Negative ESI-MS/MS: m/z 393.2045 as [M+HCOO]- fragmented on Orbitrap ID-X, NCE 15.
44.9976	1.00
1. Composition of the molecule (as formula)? C20H24N6
2. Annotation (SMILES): c1(C#N)ccc(N2CC3CN(c4ccc(C(C)(C)C)nn4)CC3C2)cn1
